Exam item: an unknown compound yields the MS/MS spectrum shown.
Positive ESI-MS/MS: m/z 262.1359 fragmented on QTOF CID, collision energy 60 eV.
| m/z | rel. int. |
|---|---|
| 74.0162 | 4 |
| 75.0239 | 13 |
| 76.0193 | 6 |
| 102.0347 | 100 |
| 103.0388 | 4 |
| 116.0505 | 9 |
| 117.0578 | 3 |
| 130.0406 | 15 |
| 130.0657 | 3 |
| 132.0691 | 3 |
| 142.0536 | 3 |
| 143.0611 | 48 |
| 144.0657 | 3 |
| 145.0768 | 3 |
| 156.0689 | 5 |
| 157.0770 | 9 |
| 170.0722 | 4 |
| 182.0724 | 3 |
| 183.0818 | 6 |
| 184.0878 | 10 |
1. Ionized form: [M+H]+
2. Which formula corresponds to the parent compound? C14H16FN3O
3. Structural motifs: alcohol; aniline nitrogen; benzene ring; pyrrolidine
4. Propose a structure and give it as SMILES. Cc1nc2ccccc2nc1N1CC(F)CC1CO
5. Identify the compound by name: [(2S,4S)-4-fluoro-1-(3-methylquinoxalin-2-yl)pyrrolidin-2-yl]methanol
